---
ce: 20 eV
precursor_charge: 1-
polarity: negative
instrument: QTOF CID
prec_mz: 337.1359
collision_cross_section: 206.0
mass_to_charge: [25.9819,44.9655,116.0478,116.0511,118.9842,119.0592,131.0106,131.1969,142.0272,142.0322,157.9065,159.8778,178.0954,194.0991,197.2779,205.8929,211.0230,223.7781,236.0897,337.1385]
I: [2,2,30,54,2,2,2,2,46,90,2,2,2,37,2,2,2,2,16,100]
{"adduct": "[M-H]-", "neutral_mass": "338.1431", "precursor_ion": "C20H18FN2O2-", "fragments": "236.0897 C16H11FN-, 194.0991 C11H13FNO-", "formula": "C20H19FN2O2", "rdbe": "12", "groups": "amide; nitrile; benzene ring; morpholine; aryl fluoride", "smiles": "c1cc(CC(=O)N2CC(C)OC(c3ccc(F)cc3)C2)ccc1C#N"}
